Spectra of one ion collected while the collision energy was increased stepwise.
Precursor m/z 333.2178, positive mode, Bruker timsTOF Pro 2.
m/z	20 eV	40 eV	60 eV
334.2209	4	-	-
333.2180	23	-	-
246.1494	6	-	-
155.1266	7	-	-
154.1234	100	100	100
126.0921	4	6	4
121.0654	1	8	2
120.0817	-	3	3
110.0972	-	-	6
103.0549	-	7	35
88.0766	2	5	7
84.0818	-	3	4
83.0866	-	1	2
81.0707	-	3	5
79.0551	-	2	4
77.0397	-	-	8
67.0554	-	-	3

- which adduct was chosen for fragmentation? [M+H]+
- MolecularFormula: C19H28N2O3
- Proposed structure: O=C(CC1(N2CCOCC2)CCCC1)NC(CO)c1ccccc1
